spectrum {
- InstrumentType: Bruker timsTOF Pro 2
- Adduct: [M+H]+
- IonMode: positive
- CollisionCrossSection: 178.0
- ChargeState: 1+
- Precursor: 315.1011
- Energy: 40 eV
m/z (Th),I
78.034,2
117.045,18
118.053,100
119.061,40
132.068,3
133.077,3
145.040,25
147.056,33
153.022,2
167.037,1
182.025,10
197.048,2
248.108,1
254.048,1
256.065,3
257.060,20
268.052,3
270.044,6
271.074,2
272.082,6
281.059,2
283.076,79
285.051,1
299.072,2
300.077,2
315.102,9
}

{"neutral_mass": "314.0934", "precursor_ion": "C16H16ClN4O+", "formula": "C16H15ClN4O", "rdbe": "11", "groups": "amide; aniline nitrogen; benzene ring; pyridine; imidazole; aryl chloride", "smiles": "CN(C)c1ccc(Cl)cc1NC(=O)c1ccc2nccn2c1"}
